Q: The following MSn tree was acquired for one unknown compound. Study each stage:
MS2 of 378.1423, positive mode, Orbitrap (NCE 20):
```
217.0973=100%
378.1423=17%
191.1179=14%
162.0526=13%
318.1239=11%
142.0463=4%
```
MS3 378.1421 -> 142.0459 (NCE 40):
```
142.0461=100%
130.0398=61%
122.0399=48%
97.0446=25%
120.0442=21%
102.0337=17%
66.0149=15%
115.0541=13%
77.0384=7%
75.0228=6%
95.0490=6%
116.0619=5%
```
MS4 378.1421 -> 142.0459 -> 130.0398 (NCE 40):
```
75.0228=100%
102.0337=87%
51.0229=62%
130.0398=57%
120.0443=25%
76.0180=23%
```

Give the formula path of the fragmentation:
C19H19F3N3O2+ -(C12H13FN2O2)-> C7H6F2N+
Question: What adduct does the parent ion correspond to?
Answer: [M+H]+
Question: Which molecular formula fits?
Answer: C19H18F3N3O2
Question: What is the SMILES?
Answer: O=C1CC(CNC(=O)Nc2ccccc2C(F)(F)F)CN1c1ccccc1
